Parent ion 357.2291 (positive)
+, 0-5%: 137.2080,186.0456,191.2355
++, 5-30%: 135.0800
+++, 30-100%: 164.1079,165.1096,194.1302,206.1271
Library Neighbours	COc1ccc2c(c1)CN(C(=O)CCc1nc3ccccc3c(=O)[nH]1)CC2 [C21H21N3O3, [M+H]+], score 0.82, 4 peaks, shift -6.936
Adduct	[M+H]+
Neutral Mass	356.2212
Candidate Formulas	C13H28N10S (-0.2 ppm), C20H28N4O2 (+1.7 ppm), C19H32O6 (+5.4 ppm), C13H33N4O5P (+8.3 ppm); 36 CHNOPSFCl formulas within 10 ppm
Formula	C20H28N4O2
Fragments	206.1271 C11H16N3O+; 194.1302 C10H16N3O+; 164.1079 C10H14NO+
Rdbe	9
Smiles	n1(C)cc(C2C(CNC(C)c3cccc(CO)c3)CCC(=O)N2C)cn1
Instrument	Bruker timsTOF Pro 2
Collision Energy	20 eV
Ccs	205.3
